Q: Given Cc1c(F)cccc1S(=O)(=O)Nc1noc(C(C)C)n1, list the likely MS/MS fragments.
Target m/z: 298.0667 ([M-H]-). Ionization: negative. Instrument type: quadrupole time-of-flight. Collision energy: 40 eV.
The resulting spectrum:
# MID
89.040 [C7H5-]; 213.014
# HIGH
109.046 [C7H6F-]; 173.007 [C7H6FO2S-]
CCS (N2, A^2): 164.7
